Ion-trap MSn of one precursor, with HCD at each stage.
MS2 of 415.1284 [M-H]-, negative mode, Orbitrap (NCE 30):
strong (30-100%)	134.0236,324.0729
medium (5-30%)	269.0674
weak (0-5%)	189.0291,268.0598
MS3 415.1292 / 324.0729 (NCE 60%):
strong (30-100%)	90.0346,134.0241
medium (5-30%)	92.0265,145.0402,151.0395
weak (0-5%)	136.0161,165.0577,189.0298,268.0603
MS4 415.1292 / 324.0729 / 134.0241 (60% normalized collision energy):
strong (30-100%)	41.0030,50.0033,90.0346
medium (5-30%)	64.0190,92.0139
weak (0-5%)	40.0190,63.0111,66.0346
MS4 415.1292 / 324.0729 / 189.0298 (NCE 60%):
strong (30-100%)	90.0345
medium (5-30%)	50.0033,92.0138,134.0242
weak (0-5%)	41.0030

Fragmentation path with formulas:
C24H19N2O5-, minus C7H7 gives C17H12N2O5-, minus C8H7O2 gives C9H5N2O3-
Formula: C24H20N2O5
Class: Pyrazoles
Smiles: COC(=O)c1ccc(Oc2cn[nH]c2-c2ccc(OCc3ccccc3)cc2O)cc1
